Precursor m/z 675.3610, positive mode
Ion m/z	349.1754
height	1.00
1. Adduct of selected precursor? [2M+Na]+
2. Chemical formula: C17H22N6O
3. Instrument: Bruker timsTOF Pro 2
4. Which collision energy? 20 eV
5. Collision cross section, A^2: 252.0
